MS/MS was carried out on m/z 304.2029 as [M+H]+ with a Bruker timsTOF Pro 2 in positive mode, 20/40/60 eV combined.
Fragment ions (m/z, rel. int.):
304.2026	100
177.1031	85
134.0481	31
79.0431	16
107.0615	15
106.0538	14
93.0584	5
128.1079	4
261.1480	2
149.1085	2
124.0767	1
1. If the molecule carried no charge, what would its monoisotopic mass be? 303.1947
2. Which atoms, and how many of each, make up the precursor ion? C17H26N3O2+
3. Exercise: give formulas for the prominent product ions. 177.1031 C10H13N2O+, 134.0481 C7H6N2O+, 79.0431 C5H5N+
4. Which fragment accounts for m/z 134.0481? C7H6N2O+
5. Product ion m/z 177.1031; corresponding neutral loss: C7H13NO
6. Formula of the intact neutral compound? C17H25N3O2
7. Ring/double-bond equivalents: 7
8. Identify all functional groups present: urea; pyridine; morpholine
9. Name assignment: 3-cyclopropyl-N-[2-methyl-1-(pyridin-4-yl)propyl]morpholine-4-carboxamide
10. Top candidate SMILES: CC(C)C(NC(=O)N1CCOCC1C1CC1)c1ccncc1
